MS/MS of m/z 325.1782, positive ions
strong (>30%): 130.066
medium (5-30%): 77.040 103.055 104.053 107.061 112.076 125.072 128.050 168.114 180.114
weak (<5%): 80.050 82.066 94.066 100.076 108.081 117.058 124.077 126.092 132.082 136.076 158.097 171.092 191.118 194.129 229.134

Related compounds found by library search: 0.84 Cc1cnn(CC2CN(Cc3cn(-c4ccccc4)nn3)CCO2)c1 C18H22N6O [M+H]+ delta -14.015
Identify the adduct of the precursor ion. [M+H]+
Mass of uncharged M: 324.1699
Which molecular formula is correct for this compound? C17H20N6O
Peak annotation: 180.114 C9H14N3O+, 168.114 C8H14N3O+, 125.072 C6H9N2O+, 112.076 C6H10NO+, 107.061 C6H7N2+, 100.076 C5H10NO+, 80.050 C5H6N+, 77.040 C6H5+
Indicative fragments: 100.076 = methylene-morpholinium; 77.040 = phenyl
Groups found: tertiary amine, benzene ring, morpholine, pyrazole
Structural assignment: c1ccc(-n2cc(CN3CCOC(Cn4cccn4)C3)nn2)cc1
Instrument: Bruker timsTOF Pro 2
Which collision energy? 40 eV
